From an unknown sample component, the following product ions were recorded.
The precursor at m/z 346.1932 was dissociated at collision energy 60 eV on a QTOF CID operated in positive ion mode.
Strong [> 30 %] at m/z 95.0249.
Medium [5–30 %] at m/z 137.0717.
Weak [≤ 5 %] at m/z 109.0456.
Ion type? [M+H]+. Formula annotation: C19H24FN3O2. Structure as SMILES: CC(C)n1ccc(C(=O)N2CCC(O)(Cc3cccc(F)c3)CC2)n1. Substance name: 4-[(3-fluorophenyl)methyl]-1-[1-(propan-2-yl)-1H-pyrazole-3-carbonyl]piperidin-4-ol.
